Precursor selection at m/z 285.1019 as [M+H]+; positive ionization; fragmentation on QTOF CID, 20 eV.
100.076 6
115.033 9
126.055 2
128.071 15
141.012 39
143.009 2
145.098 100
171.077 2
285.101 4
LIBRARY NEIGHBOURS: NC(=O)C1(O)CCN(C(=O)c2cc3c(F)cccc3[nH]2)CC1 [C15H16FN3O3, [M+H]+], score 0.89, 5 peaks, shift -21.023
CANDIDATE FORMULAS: C11H16N4O3S (+1.1 ppm), C13H17ClN2O3 (+6.5 ppm), C9H13FN8S (-7.6 ppm); 33 CHNOPSFCl formulas within 10 ppm
FORMULA: C11H16N4O3S
FRAGMENTS: 145.098 C6H13N2O2+; 141.012 C5H5N2OS+; 128.071 C6H10NO2+
GROUPS: amide; urea; thiazole
SMILES: Cc1csc(NC(=O)NCC2CCC(C(N)=O)O2)n1
